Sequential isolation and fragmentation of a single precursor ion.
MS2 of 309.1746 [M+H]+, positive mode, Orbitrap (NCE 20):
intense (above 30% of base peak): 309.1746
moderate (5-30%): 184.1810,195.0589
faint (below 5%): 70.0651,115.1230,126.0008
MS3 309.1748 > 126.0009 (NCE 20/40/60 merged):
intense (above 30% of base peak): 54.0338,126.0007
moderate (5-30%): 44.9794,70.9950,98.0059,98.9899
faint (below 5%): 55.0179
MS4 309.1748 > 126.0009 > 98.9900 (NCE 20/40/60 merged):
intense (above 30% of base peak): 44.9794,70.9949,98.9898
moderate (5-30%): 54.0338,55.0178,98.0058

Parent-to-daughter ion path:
C15H25N4OS+ -(C10H21N3)-> C5H4NOS+ -(CHN)-> C4H3OS+
FORMULA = C15H24N4OS
SMILES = CCN1CCN(C2CCN(C(=O)Cc3cncs3)C2)CC1
